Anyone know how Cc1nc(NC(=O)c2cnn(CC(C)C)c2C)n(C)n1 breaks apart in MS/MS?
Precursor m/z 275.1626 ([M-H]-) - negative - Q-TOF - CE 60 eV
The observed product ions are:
>30%: 96.044. 5-30%: 81.046 [C4H5N2-], 111.066 [C4H7N4-].
Collision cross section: 175.2
